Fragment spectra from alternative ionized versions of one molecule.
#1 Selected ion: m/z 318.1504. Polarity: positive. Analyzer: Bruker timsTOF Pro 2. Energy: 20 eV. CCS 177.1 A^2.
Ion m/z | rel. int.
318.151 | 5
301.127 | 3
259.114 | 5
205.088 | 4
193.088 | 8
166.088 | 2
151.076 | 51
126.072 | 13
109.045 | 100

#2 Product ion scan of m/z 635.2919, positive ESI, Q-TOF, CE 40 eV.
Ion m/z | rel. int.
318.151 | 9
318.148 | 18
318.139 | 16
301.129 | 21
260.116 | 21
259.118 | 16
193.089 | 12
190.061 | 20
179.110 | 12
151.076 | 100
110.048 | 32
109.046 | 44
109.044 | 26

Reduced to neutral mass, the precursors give 317.1431 from 318.1504 as [M+H]+, 317.1423 from 635.2919 as [2M+H]+.
- Deduce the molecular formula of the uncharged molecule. C18H20FNO3
- Which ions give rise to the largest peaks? from the [2M+H]+ precursor, 190.061 C11H10O3+; 109.044 C7H6F+
- Molecule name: 3-(3,4-dimethoxyphenyl)-N-[(4-fluorophenyl)methyl]propanamide
- Any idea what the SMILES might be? COc1ccc(CCC(=O)NCc2ccc(F)cc2)cc1OC
